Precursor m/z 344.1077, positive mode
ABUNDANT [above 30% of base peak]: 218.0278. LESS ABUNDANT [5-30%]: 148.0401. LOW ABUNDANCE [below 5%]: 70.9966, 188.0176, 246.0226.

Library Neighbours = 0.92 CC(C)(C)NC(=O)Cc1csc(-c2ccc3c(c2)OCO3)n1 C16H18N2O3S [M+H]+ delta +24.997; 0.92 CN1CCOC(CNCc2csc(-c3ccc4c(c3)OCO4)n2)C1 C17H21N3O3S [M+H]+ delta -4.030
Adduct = [M+H]+
Neutral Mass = 343.0991
Candidate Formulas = C17H17N3O3S (+4.0 ppm), C12H23FNO5PS (-4.2 ppm), C14H21N3O3S2 (-5.9 ppm), C12H18ClN7OS (+6.5 ppm); 75 CHNOPSFCl formulas within 10 ppm
Formula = C17H17N3O3S
Fragments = 246.0226 C12H8NO3S+; 218.0278 C11H8NO2S+; 188.0176 C10H6NOS+
Groups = amide; nitrile; benzene ring; thiazole
Smiles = CC(CC#N)N(C)C(=O)Cc1csc(-c2ccc3c(c2)OCO3)n1
Name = 2-[2-(1,3-dioxaindan-5-yl)-1,3-thiazol-4-yl]-N-(1-cyanopropan-2-yl)-N-methylacetamide
Instrument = Bruker timsTOF Pro 2
Collision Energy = 40 eV
